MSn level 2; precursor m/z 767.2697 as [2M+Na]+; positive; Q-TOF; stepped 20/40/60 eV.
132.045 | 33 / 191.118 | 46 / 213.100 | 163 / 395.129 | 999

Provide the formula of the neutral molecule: C19H18F2N4O2
Any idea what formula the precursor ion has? C38H36F4N8NaO4+
What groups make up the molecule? amide, aniline nitrogen, benzene ring, aryl fluoride
Deduced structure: c1cccc(C(=O)NC(C)C)c1NCc1noc(-c2ccc(F)cc2F)n1
Assigned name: 2-({[5-(2,4-difluorophenyl)-1,2,4-oxadiazol-3-yl]methyl}amino)-N-(propan-2-yl)benzamide
